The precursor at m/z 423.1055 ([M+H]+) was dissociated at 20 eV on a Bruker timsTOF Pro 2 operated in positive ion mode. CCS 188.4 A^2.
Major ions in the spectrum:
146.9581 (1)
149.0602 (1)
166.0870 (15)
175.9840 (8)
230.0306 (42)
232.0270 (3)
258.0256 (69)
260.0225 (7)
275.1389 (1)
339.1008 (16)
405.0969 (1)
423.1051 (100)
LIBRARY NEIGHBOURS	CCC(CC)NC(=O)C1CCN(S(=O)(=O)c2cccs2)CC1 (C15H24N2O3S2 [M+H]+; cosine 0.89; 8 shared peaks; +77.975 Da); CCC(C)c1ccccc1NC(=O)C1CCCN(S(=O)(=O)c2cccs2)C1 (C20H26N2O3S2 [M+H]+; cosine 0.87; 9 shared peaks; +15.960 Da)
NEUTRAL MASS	422.0970
FORMULA	C19H22N2O5S2
FRAGMENTS	339.1008 C15H19N2O5S+, 258.0256 C10H12NO3S2+, 230.0306 C9H12NO2S2+, 175.9840 C5H6NO2S2+, 166.0870 C9H12NO2+
RDBE	10
SMILES	O=C(NCC1COc2ccccc2O1)C1CCN(S(=O)(=O)c2cccs2)CC1
